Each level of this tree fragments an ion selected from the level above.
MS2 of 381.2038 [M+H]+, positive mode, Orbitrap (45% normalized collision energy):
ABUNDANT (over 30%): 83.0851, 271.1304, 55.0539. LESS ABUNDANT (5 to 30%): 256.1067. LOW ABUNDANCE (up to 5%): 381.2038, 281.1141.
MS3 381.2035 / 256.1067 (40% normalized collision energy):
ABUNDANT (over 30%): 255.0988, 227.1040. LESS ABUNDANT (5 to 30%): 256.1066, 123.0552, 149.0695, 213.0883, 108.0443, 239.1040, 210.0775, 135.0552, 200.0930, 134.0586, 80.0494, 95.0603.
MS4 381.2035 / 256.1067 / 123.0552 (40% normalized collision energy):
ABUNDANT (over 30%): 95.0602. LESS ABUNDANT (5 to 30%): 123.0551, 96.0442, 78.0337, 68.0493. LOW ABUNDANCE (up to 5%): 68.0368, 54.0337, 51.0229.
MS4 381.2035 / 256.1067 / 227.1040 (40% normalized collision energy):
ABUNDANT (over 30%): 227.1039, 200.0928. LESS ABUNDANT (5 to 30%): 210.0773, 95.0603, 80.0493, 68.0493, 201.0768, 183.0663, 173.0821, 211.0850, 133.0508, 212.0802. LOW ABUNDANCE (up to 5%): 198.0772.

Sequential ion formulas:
C20H25N6O2+, minus C8H13O gives C12H12N6O+, minus CHO gives C11H11N6+
1. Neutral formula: C20H24N6O2
2. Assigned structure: COc1ccc(Nc2ncnc3c2cnn3C)cc1NC(=O)C1CCCCC1
